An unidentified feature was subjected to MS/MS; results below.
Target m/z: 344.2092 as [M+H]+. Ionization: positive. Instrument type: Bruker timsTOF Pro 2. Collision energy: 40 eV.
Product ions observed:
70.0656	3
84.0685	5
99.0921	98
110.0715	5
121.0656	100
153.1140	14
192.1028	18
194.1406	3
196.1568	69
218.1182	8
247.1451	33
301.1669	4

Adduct [M+H]+ -> M = 344.2092 - 1.0073 = 343.2019 Da
Formula: C18H25N5O2, +3.2 ppm, RDBE 9 (one of 27 candidates at 10 ppm).
Peak-by-peak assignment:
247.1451 C14H19N2O2+, loss of C4H7N3
196.1568 C9H18N5+, loss of C9H8O2
192.1028 C11H14NO2+, loss of C7H12N4
121.0656 C8H9O+, loss of C10H17N5O; methoxybenzyl
99.0921 C5H11N2+, loss of C13H15N3O2
Pieces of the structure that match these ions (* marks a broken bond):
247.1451 *CN1CCN(C(=O)Cc2ccc(OC)cc2)CC1
196.1568 *N1CCN(Cc2n[nH]c(CC)n2)CC1
121.0656 *Cc1ccc(OC)cc1
99.0921 *CN1CCN(*)CC1
The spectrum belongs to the C18H25N5O2 compound C1CN(C(=O)Cc2ccc(OC)cc2)CCN1Cc1n[nH]c(CC)n1.
